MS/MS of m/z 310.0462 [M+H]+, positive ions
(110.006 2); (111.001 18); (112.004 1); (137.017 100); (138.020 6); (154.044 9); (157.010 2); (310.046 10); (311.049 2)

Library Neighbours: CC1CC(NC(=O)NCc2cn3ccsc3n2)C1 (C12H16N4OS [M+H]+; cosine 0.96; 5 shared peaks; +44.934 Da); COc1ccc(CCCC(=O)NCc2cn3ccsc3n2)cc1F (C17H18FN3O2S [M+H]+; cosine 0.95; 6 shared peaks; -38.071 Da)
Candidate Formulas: C15H7N3O5 (+1.1 ppm), C8H12F5N3S2 (-1.2 ppm), C13H9F2N3O2S (+1.8 ppm), C9H13Cl2N5O3 (-2.0 ppm), C13H6F3N3O3 (+9.1 ppm); 67 CHNOPSFCl formulas within 10 ppm
Formula: C13H9F2N3O2S
Fragments: 154.044 C6H8N3S+
Smiles: O=C(NCc1cn2ccsc2n1)c1c(O)cc(F)cc1F
Instrument: Bruker timsTOF Pro 2
Collision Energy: stepped 20/40/60 eV
Ccs: 167.3
